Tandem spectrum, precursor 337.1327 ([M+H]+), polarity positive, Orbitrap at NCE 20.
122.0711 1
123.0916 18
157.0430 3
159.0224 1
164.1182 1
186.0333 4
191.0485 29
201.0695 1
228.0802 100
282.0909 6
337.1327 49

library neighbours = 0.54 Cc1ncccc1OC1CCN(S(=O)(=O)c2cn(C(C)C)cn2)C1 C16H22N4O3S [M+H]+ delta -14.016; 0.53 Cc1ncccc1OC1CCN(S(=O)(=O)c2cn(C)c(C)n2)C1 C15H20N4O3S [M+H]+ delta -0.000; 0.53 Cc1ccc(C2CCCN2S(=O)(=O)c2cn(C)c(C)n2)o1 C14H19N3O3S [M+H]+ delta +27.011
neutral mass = 336.1256
formula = C15H20N4O3S
smiles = Cc1cc(OC2CN(S(=O)(=O)c3cn(C(C)C)cn3)C2)ccn1
